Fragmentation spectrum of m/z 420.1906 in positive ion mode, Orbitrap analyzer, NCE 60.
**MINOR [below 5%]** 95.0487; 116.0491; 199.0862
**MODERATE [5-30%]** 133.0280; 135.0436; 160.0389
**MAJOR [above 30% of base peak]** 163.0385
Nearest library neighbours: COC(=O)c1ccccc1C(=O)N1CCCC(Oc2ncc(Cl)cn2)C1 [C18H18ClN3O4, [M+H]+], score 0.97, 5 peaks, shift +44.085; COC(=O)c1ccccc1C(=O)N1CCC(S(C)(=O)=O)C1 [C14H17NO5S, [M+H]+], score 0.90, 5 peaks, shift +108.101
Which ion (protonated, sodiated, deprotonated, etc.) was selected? [M+H]+
Neutral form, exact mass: 419.1845
Elemental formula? C24H25N3O4
Can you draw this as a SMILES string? COC(=O)c1ccccc1C(=O)N1CCCC(Cc2nc(-c3ccccc3C)no2)C1
